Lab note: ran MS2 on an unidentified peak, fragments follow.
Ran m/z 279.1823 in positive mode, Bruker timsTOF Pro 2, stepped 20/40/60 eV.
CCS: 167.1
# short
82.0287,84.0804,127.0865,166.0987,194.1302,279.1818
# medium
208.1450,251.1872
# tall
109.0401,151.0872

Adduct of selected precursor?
[M+H]+
So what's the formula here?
C14H22N4O2
SMILES:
C(C)(C)n1ncc(C(=O)N2CCCNC(=O)C2C)c1C
